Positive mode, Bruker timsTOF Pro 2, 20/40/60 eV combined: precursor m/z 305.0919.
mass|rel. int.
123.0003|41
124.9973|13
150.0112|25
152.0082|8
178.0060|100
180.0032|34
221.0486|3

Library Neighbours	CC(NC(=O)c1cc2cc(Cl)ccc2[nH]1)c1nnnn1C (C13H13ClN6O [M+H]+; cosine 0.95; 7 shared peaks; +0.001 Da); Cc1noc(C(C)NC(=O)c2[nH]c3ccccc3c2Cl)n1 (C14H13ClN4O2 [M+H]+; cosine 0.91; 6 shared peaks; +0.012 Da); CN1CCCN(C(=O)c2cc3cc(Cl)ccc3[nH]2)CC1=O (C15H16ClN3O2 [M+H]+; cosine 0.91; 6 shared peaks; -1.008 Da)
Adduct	[M+H]+
Formula	C13H13ClN6O
Fragments	178.0060 C9H5ClNO+; 150.0112 C8H5ClN+
Smiles	CC(NC(=O)c1cc2ccc(Cl)cc2[nH]1)c1nnnn1C
